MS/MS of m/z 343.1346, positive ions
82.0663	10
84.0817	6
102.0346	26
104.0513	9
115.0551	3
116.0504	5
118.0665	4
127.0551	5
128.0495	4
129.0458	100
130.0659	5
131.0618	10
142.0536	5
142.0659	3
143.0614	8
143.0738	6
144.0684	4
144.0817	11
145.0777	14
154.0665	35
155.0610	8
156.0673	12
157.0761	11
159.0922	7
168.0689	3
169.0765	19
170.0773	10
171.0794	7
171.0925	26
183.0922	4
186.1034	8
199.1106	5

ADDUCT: [M+H]+
FORMULA: C16H18N6OS
FRAGMENTS: 171.0925 C11H11N2+; 169.0765 C11H9N2+; 157.0761 C10H9N2+; 156.0673 C10H8N2+; 154.0665 C11H8N+; 145.0777 C9H9N2+; 129.0458 C8H5N2+; 102.0346 C7H4N+
RDBE: 11
SMILES: C1CN(CC(=O)Nc2nncs2)CCCN1c1ccccc1C#N
INSTRUMENT: Bruker timsTOF Pro 2
COLLISION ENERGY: 60 eV
CCS: 177.2
